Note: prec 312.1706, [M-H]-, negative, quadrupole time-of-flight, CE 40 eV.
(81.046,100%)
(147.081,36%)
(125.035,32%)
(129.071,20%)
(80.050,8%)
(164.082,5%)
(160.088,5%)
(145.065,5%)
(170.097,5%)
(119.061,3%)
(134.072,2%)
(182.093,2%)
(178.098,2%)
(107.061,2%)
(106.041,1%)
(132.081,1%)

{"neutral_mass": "313.1790", "candidate_formulas": "C18H23N3O2 (-3.7 ppm), C14H19N9 (+4.9 ppm), C8H24FN9OS (-9.5 ppm); 25 CHNOPSFCl formulas within 10 ppm", "formula": "C18H23N3O2", "precursor_ion": "C18H22N3O2-", "fragments": "147.081 C10H11O-; 129.071 C10H9-; 81.046 C4H5N2-", "rdbe": "9", "groups": "amide; benzene ring; morpholine; pyrazole", "smiles": "Cc1ccc(C)c(C2CN(C(=O)c3cc(C)n[nH]3)C(C)CO2)c1"}
